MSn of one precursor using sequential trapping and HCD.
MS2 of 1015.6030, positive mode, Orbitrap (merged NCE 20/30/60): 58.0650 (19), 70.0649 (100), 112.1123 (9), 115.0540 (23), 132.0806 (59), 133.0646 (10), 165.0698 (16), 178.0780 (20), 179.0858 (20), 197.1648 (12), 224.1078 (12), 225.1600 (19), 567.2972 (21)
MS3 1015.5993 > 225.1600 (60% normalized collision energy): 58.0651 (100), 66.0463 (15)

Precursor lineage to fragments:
C58H79N8O8+ -(C46H58N6O6)-> C12H21N2O2+
Adduct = [M+H]+
Formula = C58H78N8O8
Smiles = CNC(C)C(=O)NC(C(=O)N1CCCC1C(=O)NC1c2ccccc2CC1OCC#CC#CCOC1Cc2ccccc2C1NC(=O)C1CCCN1C(=O)C(NC(=O)C(C)NC)C1CCCCC1)C1CCCCC1
